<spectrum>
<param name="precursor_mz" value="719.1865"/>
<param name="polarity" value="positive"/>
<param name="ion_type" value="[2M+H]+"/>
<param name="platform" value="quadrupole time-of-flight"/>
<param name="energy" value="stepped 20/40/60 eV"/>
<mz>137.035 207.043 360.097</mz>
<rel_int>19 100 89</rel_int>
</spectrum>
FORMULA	C15H13F4N3O3
SMILES	c1c(C(=O)NC(c2ccc(OC)c(F)c2)C(F)(F)F)nn2c1OCC2
